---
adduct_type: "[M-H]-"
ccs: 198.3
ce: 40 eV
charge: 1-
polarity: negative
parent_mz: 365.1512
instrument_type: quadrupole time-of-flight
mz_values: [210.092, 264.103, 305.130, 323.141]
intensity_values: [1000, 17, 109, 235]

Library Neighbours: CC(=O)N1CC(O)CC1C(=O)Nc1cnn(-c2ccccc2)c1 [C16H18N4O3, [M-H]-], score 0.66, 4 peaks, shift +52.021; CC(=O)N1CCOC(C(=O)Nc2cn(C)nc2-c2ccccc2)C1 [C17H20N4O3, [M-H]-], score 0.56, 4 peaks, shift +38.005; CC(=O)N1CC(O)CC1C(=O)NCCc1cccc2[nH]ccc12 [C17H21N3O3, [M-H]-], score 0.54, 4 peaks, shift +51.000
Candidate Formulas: C21H22N2O4 (+1.4 ppm), C8H25Cl2FN10O (+3.0 ppm), C16H25ClF6 (+9.8 ppm); 82 CHNOPSFCl formulas within 10 ppm
Formula: C21H22N2O4
Fragments: 323.141 C19H19N2O3-, 305.130 C19H17N2O2-, 210.092 C14H12NO-
Rdbe: 12
Groups: amide, alcohol, benzene ring, pyrrolidine
Smiles: CC(=O)N1CC(O)CC1C(=O)Nc1cccc(-c2ccc3c(c2)CCO3)c1
